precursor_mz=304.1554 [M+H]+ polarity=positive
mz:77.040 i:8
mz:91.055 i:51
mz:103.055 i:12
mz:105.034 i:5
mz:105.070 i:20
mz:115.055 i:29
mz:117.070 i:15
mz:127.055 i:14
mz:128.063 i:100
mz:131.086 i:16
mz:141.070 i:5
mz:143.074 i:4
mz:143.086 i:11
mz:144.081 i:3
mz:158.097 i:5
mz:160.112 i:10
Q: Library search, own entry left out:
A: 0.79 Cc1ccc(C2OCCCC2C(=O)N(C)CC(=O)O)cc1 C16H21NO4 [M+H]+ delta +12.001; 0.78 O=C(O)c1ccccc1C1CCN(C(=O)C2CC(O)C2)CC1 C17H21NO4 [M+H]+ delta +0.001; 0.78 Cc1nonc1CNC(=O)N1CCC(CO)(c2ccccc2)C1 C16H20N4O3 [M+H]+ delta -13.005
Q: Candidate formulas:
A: C14H22FNO5 (-0.3 ppm), C9H23ClFN5O3 (+2.6 ppm), C17H21NO4 (+3.5 ppm), C12H22ClN5O2 (+6.3 ppm), C18H22FNS (+8.0 ppm); 23 CHNOPSFCl formulas within 10 ppm
Q: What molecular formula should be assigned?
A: C17H21NO4
Q: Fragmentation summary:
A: 131.086 C10H11+; 128.063 C10H8+; 127.055 C10H7+; 117.070 C9H9+; 115.055 C9H7+; 105.070 C8H9+; 103.055 C8H7+; 91.055 C7H7+
Q: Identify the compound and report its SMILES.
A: O=C(C1CCOC1)N1CCC(C(=O)O)(c2ccccc2)CC1
Q: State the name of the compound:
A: 1-(oxolane-3-carbonyl)-4-phenylpiperidine-4-carboxylic acid
Q: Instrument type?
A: Bruker timsTOF Pro 2
Q: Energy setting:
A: 60 eV
Q: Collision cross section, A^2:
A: 171.1
